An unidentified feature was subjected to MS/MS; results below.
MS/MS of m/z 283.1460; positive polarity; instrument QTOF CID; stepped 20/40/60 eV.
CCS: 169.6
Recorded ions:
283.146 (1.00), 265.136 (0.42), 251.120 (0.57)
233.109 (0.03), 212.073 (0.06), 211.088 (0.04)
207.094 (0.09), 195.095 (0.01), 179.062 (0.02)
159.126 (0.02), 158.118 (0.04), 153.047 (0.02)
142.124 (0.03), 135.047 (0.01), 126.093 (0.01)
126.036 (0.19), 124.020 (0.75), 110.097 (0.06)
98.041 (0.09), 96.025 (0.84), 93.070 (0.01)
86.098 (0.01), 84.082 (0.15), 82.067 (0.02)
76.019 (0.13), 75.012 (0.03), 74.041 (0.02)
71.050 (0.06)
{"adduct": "[M+H]+", "formula": "C14H19FN2O3", "name": "4-(5-fluoropyridine-3-carbonyl)-6-(methoxymethyl)-2,2-dimethylmorpholine", "smiles": "C1N(C(=O)c2cncc(F)c2)CC(COC)OC1(C)C"}
